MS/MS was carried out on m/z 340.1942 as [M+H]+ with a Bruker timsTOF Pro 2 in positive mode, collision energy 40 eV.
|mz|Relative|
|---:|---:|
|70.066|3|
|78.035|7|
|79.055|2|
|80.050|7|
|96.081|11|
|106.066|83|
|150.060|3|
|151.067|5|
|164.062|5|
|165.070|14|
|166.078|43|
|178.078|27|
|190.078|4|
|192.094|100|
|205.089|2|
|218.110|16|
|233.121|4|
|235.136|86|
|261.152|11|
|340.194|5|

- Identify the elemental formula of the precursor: C19H23FN5+
- Assign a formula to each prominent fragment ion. 261.152 C14H18FN4+, 235.136 C12H16FN4+, 218.110 C12H13FN3+, 192.094 C10H11FN3+, 178.078 C9H9FN3+, 166.078 C8H9FN3+, 106.066 C7H8N+, 96.081 C6H10N+
- Propose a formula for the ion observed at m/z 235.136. C12H16FN4+
- Empirical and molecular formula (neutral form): C19H22FN5
- Which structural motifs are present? tertiary amine; aniline nitrogen; benzene ring; pyridine; piperazine; imidazole; aryl fluoride
- Putative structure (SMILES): c1ccnc(C(C)N2CCN(c3nc4c(F)cccc4n3C)CC2)c1
